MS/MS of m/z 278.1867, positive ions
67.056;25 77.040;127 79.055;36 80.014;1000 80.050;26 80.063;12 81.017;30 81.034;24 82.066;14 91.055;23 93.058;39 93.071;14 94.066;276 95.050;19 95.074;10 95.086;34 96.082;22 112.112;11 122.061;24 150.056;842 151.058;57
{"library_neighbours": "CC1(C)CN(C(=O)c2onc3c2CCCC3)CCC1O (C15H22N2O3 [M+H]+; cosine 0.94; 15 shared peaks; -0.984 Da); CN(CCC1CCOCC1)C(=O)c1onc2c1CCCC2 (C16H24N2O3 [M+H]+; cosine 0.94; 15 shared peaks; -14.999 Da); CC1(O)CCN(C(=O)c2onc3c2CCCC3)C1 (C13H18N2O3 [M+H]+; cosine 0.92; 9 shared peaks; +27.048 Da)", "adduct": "[M+H]+", "formula": "C15H23N3O2", "fragments": "150.056 C8H8NO2+, 95.086 C7H11+, 94.066 C6H8N+, 93.058 C6H7N+, 80.014 C4H2NO+, 79.055 C6H7+", "groups": "amide; primary amine; piperidine", "smiles": "CC(N)C1CCN(C(=O)c2onc3c2CCCC3)CC1", "instrument": "Bruker timsTOF Pro 2", "collision_energy": "60 eV", "ccs": "170.7"}
